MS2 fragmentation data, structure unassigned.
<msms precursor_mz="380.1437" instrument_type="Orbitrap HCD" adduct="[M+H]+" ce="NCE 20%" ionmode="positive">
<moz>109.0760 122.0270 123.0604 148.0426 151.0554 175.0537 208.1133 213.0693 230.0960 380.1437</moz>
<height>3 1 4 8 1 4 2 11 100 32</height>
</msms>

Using [M+H]+, the arithmetic 380.1437 - 1.0073 gives 379.1364 Da for M.
53 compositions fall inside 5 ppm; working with C18H22FN3O3S (-0.4 ppm; RDBE 9).
Fragment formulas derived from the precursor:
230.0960 C9H16N3O2S+, loss of C9H7FO
213.0693 C9H13N2O2S+, loss of C9H10FNO
175.0537 C6H11N2O2S+, loss of C12H12FNO
148.0426 C5H10NO2S+, loss of C13H13FN2O
123.0604 C8H8F+, loss of C10H15N3O3S
Candidate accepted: Cn1cc(C2CS(=O)(=O)CCCN2C(=O)CCc2ccccc2F)cn1, C18H22FN3O3S.
Spatial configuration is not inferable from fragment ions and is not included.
